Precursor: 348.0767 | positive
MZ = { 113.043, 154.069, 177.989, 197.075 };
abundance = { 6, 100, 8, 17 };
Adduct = [M+H]+
Neutral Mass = 347.0686
Formula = C12H15F2N5OS2
Groups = urea; thiazole
Smiles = CC(C)(C)c1csc(CNC(=O)Nc2nnc(C(F)F)s2)n1
Instrument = Bruker timsTOF Pro 2
Collision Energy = 40 eV
Ccs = 176.9
